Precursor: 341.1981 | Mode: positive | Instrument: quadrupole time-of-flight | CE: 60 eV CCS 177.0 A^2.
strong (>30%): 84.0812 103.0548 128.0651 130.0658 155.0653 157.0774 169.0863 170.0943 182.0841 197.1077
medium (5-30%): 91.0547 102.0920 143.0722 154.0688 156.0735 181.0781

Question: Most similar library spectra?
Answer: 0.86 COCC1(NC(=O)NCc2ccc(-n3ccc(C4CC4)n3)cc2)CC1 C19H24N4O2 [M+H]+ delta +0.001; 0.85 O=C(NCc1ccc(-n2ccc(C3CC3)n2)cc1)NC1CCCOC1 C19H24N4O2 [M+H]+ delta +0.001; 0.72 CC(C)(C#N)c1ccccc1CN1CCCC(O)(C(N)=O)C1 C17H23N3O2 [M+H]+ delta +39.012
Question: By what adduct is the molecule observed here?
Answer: [M+H]+
Question: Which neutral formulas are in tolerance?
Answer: C19H24N4O2 (+2.6 ppm), C15H30ClFN2O3 (-6.1 ppm), C16H25F5N2 (-8.7 ppm); 37 CHNOPSFCl formulas within 10 ppm
Question: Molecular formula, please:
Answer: C19H24N4O2
Question: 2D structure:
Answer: O=C(NCc1ccc(-n2ccc(C3CC3)n2)cc1)N1CCCC1CO
Question: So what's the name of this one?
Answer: N-{[4-(3-cyclopropyl-1H-pyrazol-1-yl)phenyl]methyl}-2-(hydroxymethyl)pyrrolidine-1-carboxamide
